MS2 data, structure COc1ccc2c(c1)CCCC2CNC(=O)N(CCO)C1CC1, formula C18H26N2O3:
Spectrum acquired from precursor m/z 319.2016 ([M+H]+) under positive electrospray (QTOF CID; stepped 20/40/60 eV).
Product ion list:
84.0811: 15 C5H10N+,
102.0920: 100 C5H12NO+,
121.0656: 3 C8H9O+,
145.0656: 3 C10H9O+,
146.0733: 3 C10H10O+,
147.0802: 2 C10H11O+,
160.0890: 5 C11H12O+,
175.1124: 18 C12H15O+,
218.1178: 4 C13H16NO2+,
319.2019: 7 C18H27N2O3+
Collision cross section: 174.2
